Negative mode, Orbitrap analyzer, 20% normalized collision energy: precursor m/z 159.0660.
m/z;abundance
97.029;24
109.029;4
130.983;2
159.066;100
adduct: [M-H]-
formula: C7H12O4
smiles: COC(C(=O)O)C1CCOC1
